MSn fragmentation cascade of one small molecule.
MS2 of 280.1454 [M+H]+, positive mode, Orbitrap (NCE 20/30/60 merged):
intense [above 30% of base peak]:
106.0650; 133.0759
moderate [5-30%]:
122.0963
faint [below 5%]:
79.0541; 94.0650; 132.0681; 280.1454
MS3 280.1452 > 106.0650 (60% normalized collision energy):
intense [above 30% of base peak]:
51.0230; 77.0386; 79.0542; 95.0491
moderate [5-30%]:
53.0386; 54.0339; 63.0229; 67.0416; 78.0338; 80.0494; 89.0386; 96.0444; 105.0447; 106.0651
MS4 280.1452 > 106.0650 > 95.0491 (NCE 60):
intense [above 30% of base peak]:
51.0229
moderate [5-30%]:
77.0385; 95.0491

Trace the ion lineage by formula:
C17H18N3O+ -(C10H10N2O)-> C7H8N+
Top-ranked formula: C17H17N3O. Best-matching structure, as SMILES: CCc1ccc(NC(=O)Nc2c[nH]c3ccccc23)cc1.
